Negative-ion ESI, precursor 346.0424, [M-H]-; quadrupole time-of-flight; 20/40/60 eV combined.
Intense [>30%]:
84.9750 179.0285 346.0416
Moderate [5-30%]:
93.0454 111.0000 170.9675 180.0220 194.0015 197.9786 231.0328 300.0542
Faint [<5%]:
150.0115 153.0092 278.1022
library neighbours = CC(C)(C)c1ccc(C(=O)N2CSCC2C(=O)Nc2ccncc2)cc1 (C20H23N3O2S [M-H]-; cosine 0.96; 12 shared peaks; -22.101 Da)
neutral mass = 347.0495
formula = C16H14ClN3O2S
smiles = O=C(Nc1cccnc1)C1CSCN1C(=O)c1ccc(Cl)cc1
